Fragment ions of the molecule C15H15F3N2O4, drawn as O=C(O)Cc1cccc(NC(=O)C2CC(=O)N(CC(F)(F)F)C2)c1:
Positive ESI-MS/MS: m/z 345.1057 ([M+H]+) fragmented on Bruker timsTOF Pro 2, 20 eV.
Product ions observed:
# above 30% of base peak
299.1008 [C14H14F3N2O2+]
# 5-30%
345.1063 [C15H16F3N2O4+], 327.0959 [C15H14F3N2O3+], 234.0775 [C12H12NO4+], 166.0472 [C6H7F3NO+], 134.0604 [C8H8NO+]
# below 5%
270.0737 [C13H11F3NO2+], 106.0654 [C7H8N+]
